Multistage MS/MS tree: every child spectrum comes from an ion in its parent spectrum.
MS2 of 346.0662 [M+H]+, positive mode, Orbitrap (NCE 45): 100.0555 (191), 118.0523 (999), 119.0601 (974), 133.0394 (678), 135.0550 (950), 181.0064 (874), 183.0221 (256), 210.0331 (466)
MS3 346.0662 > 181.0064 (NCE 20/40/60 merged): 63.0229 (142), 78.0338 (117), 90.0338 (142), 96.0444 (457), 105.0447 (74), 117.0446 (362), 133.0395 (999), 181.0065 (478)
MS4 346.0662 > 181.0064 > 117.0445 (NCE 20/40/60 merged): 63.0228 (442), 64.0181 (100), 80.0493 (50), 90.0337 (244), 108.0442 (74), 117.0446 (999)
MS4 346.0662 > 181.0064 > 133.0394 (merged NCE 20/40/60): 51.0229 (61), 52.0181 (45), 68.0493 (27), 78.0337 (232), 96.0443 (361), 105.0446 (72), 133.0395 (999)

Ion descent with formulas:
C13H14F2N3O4S+ -(C6H9F2NO2)-> C7H5N2O2S+ -(O2S)-> C7H5N2+
C13H14F2N3O4S+ -(C6H9F2NO2)-> C7H5N2O2S+ -(OS)-> C7H5N2O+
1. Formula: C13H13F2N3O4S
2. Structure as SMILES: S(=O)(=O)(c1c[nH]c2ncccc12)N1CCC(F)(F)C(C(=O)O)C1
